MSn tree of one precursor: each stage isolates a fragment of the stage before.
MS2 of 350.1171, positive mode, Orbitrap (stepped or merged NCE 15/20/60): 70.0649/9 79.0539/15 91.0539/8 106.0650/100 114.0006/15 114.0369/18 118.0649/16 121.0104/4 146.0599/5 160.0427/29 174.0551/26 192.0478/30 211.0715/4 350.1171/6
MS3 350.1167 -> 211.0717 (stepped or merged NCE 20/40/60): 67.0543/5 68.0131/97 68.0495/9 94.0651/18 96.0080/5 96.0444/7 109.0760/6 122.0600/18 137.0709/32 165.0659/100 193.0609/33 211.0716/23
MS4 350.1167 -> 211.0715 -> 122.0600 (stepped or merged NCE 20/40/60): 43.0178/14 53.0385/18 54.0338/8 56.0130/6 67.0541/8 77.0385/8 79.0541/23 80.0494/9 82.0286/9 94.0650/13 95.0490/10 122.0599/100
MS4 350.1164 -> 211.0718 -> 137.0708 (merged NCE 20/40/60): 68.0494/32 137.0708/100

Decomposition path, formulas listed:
C16H20N3O4S+ -(C7H9NS)-> C9H11N2O4+ -(C2H3NO3)-> C7H8NO+
C16H20N3O4S+ -(C7H9NS)-> C9H11N2O4+ -(C2H2O3)-> C7H9N2O+
adduct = [M+H]+
formula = C16H19N3O4S
class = Organoheterocyclic compounds > Lactams > Beta lactams
np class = Amino acids and Peptides / β-lactams
name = Ampicillin
smiles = c1cccc(C(N)C(=O)NC2C(=O)N3C2SC(C)(C)C3C(=O)O)c1
